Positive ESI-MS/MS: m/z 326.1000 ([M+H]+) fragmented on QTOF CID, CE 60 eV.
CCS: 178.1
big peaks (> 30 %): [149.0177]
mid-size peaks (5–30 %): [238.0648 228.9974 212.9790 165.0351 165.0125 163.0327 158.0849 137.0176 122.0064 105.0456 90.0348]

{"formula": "C14H19N3O2S2", "smiles": "C=C(C)CSc1nc2cc(S(N)(=O)=O)ccc2n1CCC"}
